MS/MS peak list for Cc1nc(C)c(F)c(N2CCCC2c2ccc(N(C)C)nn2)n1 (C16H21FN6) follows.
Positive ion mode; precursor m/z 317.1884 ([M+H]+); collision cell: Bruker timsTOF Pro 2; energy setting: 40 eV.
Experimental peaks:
'269.152','110' (C14H17N6+)
'256.157','73' (C14H18N5+)
'176.119','999' (C10H14N3+)
'174.103','92' (C10H12N3+)
'161.096','287'
'160.088','109' (C9H10N3+)
'133.078','210' (C8H9N2+)
